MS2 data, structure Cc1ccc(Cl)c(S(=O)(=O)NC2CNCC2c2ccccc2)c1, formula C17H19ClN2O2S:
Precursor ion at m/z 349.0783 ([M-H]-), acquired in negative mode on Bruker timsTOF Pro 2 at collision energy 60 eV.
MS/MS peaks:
Peak m/z, INTENSITY, Ion
63.961, 0.06, O2S-
77.965, 1.00, NO2S-
98.931, 0.18, 
104.051, 0.72, 
116.049, 0.20, C8H6N-
116.053, 0.06, 
118.067, 0.07, C8H8N-
119.037, 0.07, 
132.047, 0.07, 
140.026, 0.16, 
188.978, 0.23, C7H6ClO2S-
203.989, 0.51, C7H7ClNO2S-
